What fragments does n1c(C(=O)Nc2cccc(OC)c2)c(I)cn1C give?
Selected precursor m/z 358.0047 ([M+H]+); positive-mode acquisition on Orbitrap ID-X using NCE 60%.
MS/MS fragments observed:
tall (>30%): 252.9466; 234.9362
medium (5-30%): 108.0314; 80.0365
short (<5%): 126.0419; 82.0521; 53.0257; 42.0336
